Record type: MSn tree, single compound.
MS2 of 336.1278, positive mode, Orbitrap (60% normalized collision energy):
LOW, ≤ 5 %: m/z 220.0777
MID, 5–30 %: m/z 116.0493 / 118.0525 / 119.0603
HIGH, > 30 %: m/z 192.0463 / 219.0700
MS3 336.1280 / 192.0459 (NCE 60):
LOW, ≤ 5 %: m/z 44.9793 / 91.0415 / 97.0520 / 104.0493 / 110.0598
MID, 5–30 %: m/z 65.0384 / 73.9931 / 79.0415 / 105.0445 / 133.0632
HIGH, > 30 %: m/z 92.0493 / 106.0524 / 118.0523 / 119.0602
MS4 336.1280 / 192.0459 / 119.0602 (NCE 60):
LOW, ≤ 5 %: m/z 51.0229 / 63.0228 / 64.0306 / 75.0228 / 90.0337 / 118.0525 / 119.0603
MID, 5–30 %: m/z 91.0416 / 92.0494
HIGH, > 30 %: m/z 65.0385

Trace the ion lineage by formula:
C18H18N5S+, minus C10H10N gives C8H8N4S+
ADDUCT	[M+H]+
FORMULA	C18H17N5S
SMILES	CCn1c(SCc2ccccc2C#N)nnc1-c1ccc(N)cc1
NAME	2-({[5-(4-aminophenyl)-4-ethyl-4H-1,2,4-triazol-3-yl]sulfanyl}methyl)benzonitrile
